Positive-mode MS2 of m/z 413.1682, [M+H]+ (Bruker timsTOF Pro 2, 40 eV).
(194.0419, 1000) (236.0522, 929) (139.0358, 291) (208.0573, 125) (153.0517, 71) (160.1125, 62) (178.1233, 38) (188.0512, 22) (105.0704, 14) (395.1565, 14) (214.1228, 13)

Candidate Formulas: C23H22F2N2O3 (+2.6 ppm), C24H29O2PS (-4.0 ppm), C27H25O2P (+4.1 ppm), C16H29ClF4O5 (-7.4 ppm), C14H29F4N2O3PS (+8.9 ppm); 149 CHNOPSFCl formulas within 10 ppm
Formula: C23H22F2N2O3
Fragments: 236.0522 C12H8F2NO2+, 208.0573 C11H8F2NO+, 194.0419 C10H6F2NO+, 160.1125 C11H14N+
Smiles: CC1CN(C(=O)CCc2ncc(-c3c(F)cccc3F)o2)CC(c2ccccc2)O1
